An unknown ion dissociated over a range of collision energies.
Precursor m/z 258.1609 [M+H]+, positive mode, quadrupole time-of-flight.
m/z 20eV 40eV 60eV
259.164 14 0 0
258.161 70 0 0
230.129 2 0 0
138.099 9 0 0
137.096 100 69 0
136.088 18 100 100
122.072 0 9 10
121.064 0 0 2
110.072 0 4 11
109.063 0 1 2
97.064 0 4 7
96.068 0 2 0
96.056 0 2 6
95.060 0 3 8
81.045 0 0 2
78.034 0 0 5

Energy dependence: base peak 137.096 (C9H13O+) at low CE -> 136.088 (C7H10N3+) at high CE.
Fragments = 137.096 C9H13O+; 136.088 C7H10N3+; 122.072 C6H8N3+; 110.072 C5H8N3+
Formula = C15H19N3O
Smiles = CCc1ccccc1OCc1nnc2n1CCCC2
